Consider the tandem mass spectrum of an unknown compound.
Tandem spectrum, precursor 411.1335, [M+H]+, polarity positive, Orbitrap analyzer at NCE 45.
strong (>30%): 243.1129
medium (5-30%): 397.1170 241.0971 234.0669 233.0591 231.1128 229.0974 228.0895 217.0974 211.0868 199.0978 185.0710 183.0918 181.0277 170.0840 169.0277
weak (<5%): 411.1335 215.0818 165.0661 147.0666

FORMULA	C20H19ClN6O2
RDBE	14
GROUPS	ester; methoxy; aniline nitrogen; benzene ring; piperidine; imidazole; pyrimidine
SMILES	COC(=O)c1ccc2nc(C3CCN(c4ncnc5[nH]cc(Cl)c45)CC3)[nH]c2c1
